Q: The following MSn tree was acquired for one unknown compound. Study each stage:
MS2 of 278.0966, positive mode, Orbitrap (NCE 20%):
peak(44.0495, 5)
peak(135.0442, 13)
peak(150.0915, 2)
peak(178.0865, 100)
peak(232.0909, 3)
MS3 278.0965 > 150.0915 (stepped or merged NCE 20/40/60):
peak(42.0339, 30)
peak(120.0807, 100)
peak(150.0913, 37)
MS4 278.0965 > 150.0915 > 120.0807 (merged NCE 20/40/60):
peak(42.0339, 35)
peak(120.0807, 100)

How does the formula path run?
C13H16N3O2S+ -(C4H4N2OS)-> C9H12NO+ -(CH2O)-> C8H10N+
Q: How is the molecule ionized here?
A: [M+H]+
Q: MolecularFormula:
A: C13H15N3O2S
Q: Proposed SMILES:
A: C(C(=O)O)(c1ccccc1)N(C)Cc1nnc(C)s1
